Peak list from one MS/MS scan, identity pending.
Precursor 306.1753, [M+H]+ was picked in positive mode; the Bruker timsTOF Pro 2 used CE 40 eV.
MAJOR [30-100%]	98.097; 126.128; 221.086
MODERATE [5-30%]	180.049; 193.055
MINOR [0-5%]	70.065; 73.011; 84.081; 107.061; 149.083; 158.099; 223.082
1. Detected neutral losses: C5H11N (piperidine) to 221.086
2. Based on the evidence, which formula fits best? C15H23N5S
3. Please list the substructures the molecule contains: tertiary amine; thioether; piperidine; pyrimidine
4. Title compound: 1-[3-({5,7-dimethyl-[1,2,4]triazolo[4,3-c]pyrimidin-3-yl}sulfanyl)propyl]piperidine
5. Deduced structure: Cc1cc2nnc(SCCCN3CCCCC3)n2c(C)n1
